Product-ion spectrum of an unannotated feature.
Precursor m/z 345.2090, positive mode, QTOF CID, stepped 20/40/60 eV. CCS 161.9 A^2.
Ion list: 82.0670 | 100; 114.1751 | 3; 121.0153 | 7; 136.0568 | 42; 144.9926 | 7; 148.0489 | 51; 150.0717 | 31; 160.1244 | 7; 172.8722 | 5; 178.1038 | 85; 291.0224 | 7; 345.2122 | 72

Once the [M+H]+ adduct is accounted for, M = 345.2090 - 1.0073 = 344.2017 Da.
Considering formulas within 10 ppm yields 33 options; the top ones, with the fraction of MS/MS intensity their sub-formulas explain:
C18H32O4S -1.2 ppm, 45%
C19H25FN4O +1.4 ppm, 48%
C12H22F2N10 +5.9 ppm, 45%
No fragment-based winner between C19H25FN4O and C18H32O4S; C19H25FN4O is assigned (+1.4 ppm, RDBE 9).
The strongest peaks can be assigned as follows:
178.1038 C11H13FN+, loss of C8H13N3O
150.0717 C9H9FN+, loss of C10H17N3O
136.0568 C8H7FN+, loss of C11H19N3O
82.0670 C5H8N+, loss of C14H18FN3O
Annotation: Cc1nn(C)c(C)c1CC(=O)NC1CCCN(c2cccc(F)c2)C1, C19H25FN4O
